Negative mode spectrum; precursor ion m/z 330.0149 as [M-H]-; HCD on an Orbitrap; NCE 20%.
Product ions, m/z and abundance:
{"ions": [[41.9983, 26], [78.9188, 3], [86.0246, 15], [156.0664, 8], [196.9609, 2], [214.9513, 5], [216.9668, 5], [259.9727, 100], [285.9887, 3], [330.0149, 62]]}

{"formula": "C13H15BrFNO3", "smiles": "N(C(=O)C(C)(O)c1ccc(F)c(Br)c1)C1CC(O)C1"}
